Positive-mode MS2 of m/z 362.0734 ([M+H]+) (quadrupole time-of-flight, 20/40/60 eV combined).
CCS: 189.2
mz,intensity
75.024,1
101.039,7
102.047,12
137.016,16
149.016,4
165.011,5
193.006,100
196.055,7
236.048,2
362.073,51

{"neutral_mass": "361.0652", "precursor_ion": "C17H17ClN3O2S+", "fragments": "196.055 C8H10N3OS+, 165.011 C9H6ClO+, 149.016 C9H6Cl+, 137.016 C8H6Cl+, 102.047 C8H6+, 101.039 C8H5+", "formula": "C17H16ClN3O2S", "rdbe": "11", "groups": "amide, aniline nitrogen, benzene ring, piperazine, furan, thiazole, aryl chloride", "smiles": "C1CN(c2nccs2)CCN1C(=O)c1oc2ccc(Cl)cc2c1C"}
